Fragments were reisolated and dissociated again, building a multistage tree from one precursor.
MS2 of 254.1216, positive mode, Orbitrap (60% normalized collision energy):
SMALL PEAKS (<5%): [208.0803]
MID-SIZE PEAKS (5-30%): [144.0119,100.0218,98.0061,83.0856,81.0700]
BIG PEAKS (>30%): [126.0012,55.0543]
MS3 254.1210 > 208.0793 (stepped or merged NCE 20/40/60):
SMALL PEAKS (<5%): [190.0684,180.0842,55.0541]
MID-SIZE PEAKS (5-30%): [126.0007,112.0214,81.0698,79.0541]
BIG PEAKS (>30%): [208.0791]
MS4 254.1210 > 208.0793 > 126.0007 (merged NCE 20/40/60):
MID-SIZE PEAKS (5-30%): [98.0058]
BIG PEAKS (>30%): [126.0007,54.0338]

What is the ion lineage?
C13H20NO2S+ -(C2H6O)-> C11H14NOS+ -(C6H10)-> C5H4NOS+
1. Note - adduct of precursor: [M+H]+
2. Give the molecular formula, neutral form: C13H19NO2S
3. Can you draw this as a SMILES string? CCOC(=O)c1c(C2CCCCC2)csc1N
